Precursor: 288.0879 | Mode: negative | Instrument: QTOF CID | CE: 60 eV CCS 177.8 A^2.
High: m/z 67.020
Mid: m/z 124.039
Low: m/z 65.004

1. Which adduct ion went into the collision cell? [M-H]-
2. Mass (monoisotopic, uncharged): 289.0950
3. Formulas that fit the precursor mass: C11H11F4N5 (+0.4 ppm), C15H15NO5 (+0.5 ppm), C16H19NS2 (-2.5 ppm), C10H16ClF4N3 (-5.9 ppm), C7H20ClN5O3S (-8.2 ppm); 35 CHNOPSFCl formulas within 10 ppm
4. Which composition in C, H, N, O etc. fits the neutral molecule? C15H15NO5
5. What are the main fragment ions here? 124.039 C6H6NO2-; 67.020 C4H3O-
6. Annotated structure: CN(Cc1ccc(OCC(=O)O)cc1)C(=O)c1ccco1
